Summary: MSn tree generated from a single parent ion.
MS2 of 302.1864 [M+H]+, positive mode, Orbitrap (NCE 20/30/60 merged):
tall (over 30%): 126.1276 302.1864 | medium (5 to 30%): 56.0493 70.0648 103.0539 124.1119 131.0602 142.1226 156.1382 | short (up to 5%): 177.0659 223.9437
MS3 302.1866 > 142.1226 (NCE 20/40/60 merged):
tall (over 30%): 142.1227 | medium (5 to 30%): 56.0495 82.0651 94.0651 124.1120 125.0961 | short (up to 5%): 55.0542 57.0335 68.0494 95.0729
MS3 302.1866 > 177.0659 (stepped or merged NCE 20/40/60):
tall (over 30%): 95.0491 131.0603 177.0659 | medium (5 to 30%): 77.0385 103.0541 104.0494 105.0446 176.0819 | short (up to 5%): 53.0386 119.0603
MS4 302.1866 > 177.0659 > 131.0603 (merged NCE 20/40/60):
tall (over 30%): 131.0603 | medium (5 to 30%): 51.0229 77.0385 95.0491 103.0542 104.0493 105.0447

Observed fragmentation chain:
C17H24N3O2+ -(C9H8N2O)-> C8H16NO+
Formula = C17H23N3O2
Smiles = CCC1(CO)CCN(C(=O)Cn2cc3ccccc3n2)CC1
